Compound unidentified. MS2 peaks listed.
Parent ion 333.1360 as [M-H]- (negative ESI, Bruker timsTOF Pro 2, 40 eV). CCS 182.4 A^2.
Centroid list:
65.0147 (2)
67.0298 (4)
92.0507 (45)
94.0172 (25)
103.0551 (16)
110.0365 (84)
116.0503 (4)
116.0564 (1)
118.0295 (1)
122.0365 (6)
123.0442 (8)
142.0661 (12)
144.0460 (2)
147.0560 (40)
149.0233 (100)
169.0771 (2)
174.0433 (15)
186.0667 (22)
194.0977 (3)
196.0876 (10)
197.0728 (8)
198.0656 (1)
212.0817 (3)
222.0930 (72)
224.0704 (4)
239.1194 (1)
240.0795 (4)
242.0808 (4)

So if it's [M-H]-, the molecule itself is 333.1360 + 1.0073 = 334.1433 Da.
My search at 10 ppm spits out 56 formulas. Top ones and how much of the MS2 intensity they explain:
C19H18N4O2 +0.9 ppm, 100%
C9H16F2N10O2 +2.1 ppm, 100%
C16H19FN4O3 -2.5 ppm, 100%
Candidate C19H18N4O2 preferred (+0.9 ppm, RDBE 13); candidates such as C9H16F2N10O2 achieve the same coverage only with more heteroatom kinds.
Fragment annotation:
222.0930 C15H12NO-, loss of C4H5N3O
149.0233 C6H3N3O2-, loss of C13H14N
147.0560 C8H7N2O-, loss of C11H10N2O
110.0365 C4H4N3O-, loss of C15H13NO
92.0507 C6H6N-, loss of C13H11N3O2
These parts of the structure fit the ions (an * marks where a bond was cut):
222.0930 *C(Cc1ccccc1)C(=O)Nc1ccccc1
149.0233 *C(=O)C(*)NC(=O)c1cc[nH]n1
147.0560 *NC(*)C(=O)Nc1ccccc1
110.0365 *NC(=O)c1cc[nH]n1
Our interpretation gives (2R)-N,3-diphenyl-2-[(1H-pyrazol-3-yl)formamido]propanamide (C19H18N4O2): O=C(NC(Cc1ccccc1)C(=O)Nc1ccccc1)c1cc[nH]n1
